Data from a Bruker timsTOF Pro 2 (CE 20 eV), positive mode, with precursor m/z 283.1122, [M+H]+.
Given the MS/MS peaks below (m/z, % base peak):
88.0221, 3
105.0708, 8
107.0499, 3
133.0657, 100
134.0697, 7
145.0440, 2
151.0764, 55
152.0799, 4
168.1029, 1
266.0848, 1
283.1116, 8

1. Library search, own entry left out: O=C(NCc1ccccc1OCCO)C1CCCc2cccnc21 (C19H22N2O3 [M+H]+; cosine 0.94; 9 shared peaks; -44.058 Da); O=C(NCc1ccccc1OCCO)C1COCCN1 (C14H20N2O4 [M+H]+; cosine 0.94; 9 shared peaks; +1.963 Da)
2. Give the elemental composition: C13H18N2O3S
3. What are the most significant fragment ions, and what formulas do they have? 151.0764 C9H11O2+; 133.0657 C9H9O+; 107.0499 C7H7O+; 105.0708 C8H9+; 88.0221 C3H6NS+
4. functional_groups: amide; alcohol; secondary amine; thioether; benzene ring
5. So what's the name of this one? N-{[2-(2-hydroxyethoxy)phenyl]methyl}-1,3-thiazolidine-4-carboxamide
6. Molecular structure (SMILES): O=C(NCc1ccccc1OCCO)C1CSCN1
